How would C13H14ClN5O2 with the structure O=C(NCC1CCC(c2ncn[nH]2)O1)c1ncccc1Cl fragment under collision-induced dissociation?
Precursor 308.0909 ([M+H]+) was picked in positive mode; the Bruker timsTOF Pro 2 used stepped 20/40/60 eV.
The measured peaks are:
S 30-100%	308.0910	111.9957	134.0722	152.0827	290.0811
M 5-30%	139.9907	98.0358	108.0569
Collision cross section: 166.5
